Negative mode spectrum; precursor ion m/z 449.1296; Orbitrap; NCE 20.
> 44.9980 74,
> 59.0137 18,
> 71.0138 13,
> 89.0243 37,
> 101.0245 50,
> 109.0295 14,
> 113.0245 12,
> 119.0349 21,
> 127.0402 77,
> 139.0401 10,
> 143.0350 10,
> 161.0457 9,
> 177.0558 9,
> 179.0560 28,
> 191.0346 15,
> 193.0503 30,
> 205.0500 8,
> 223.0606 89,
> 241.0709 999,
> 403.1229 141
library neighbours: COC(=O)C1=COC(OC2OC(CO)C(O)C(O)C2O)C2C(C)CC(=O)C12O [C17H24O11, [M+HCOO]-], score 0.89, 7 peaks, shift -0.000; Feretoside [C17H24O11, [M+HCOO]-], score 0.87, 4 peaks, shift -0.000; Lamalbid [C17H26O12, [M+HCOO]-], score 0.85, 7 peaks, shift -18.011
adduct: [M+HCOO]-
candidate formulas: C17H24O11 (-1.1 ppm), C18H29Cl2F3S (-1.3 ppm), C12H21N8O6P (-1.9 ppm), C13H21ClN8O5 (-2.3 ppm), C21H22ClFN2O3 (+2.7 ppm); 84 CHNOPSFCl formulas within 5 ppm
formula: C17H24O11
precursor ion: C18H25O13-
fragments: 403.1229 C17H23O11-; 241.0709 C11H13O6-; 223.0606 C11H11O5-; 127.0402 C6H7O3-; 44.9980 CHO2-
neutral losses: CH2O2 (formic acid from the adduct) to 403.1229
class: Terpene glycosides
np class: Terpenoids; Monoterpenoids; Iridoids monoterpenoids
smiles: COC(=O)C1=COC(OC2OC(CO)C(O)C(O)C2O)C2C1C=CC2(O)CO
name: Gardenoside
main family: Rubiaceae
